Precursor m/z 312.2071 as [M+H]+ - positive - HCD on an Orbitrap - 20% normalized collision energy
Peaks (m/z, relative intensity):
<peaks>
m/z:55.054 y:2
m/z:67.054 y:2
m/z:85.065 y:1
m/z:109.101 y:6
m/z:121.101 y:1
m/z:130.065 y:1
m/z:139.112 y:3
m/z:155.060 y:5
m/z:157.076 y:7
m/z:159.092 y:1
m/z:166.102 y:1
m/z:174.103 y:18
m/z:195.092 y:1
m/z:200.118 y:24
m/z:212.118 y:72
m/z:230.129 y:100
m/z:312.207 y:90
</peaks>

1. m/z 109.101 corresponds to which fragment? C8H13+
2. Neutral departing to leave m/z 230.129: C6H10
3. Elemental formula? C19H25N3O
4. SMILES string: c1ccc(-n2ccnc2)c(CNC2CCOC3(CCCC3)C2)c1
